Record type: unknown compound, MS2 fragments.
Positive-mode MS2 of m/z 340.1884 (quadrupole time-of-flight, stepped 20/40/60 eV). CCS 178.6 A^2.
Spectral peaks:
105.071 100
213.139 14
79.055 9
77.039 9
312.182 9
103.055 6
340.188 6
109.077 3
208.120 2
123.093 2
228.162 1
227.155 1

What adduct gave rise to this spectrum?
[M+H]+
Exact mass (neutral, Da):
339.1808
PRECURSOR_FORMULA:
C17H22N7O+
Fragment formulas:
213.139 C14H17N2+, 105.071 C8H9+, 103.055 C8H7+, 79.055 C6H7+, 77.039 C6H5+
State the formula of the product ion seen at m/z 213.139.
C14H17N2+
Which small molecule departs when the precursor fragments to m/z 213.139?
C3H5N5O
Are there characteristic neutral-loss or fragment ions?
77.039 = phenyl
Best-fit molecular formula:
C17H21N7O
Unsaturation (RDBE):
11
Which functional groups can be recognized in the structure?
amide, benzene ring, pyrazole
Resolved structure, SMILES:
n1(Cc2ccc(C)cc2)nc(C)c(CCC(=O)Nc2nnn[nH]2)c1C
